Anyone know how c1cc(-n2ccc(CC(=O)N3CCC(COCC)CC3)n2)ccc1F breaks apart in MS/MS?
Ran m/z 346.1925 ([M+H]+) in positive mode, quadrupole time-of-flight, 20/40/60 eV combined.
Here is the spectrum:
**w (<5%)** 95.030 [C6H4F+], 122.041, 134.041, 203.062 [C11H8FN2O+]
**m (5-30%)** 135.049, 144.139 [C8H18NO+], 148.056
**s (>30%)** 98.097 [C6H12N+], 175.067 [C10H8FN2+], 346.194 [C19H25FN3O2+]
Collision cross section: 190.0
